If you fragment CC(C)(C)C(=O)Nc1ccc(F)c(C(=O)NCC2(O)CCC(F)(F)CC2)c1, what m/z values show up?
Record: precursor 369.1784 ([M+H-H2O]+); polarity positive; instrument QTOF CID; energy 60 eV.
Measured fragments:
moderate (5-30%) | 327.0668 / 330.0274
intense (>30%) | 110.0396 / 111.0618 / 222.0927
Ion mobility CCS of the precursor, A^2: 190.9
